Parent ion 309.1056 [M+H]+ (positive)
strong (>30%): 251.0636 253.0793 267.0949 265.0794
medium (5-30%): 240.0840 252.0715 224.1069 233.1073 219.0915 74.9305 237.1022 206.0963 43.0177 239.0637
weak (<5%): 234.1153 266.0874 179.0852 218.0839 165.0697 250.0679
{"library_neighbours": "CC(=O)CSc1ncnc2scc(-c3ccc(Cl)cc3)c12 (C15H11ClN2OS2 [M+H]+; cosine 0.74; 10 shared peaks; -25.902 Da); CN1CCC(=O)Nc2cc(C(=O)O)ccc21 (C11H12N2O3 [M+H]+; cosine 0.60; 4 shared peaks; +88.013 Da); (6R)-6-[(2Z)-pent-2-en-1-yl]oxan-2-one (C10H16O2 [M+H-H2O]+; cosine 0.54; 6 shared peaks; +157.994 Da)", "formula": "C18H16N2OS", "smiles": "CC(=O)CSc1nc2c(c(-c3ccccc3)c1C#N)CCC2", "instrument": "Orbitrap ID-X", "collision_energy": "60% (normalized)"}
